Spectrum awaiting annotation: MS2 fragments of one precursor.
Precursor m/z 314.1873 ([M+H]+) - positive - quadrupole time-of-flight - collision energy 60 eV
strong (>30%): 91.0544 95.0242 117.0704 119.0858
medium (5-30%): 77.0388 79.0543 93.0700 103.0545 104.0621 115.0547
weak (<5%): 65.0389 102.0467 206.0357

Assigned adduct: [M+H]+. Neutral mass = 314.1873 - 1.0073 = 313.1800 Da.
Within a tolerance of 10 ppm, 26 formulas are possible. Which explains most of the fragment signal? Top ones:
C15H24FN3O3 -0.5 ppm, 95%
C18H23N3O2 +3.2 ppm, 100%
C13H24ClN7 +5.9 ppm, 95%
C15H27N3O2S -7.6 ppm, 95%
C11H20FN9O +8.1 ppm, 100%
Rather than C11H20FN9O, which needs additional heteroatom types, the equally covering C18H23N3O2 is selected (+3.2 ppm, RDBE 9).
Explained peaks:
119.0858 C9H11+, loss of C9H13N3O2
117.0704 C9H9+, loss of C9H15N3O2
103.0545 C8H7+, loss of C10H17N3O2
95.0242 C4H3N2O+, loss of C14H21NO
91.0544 C7H7+, loss of C11H17N3O2; benzyl/tropylium
ID: Cc1ccc(CCN(CC2CCCO2)C(=O)c2cc[nH]n2)cc1  FORMULA: C18H23N3O2
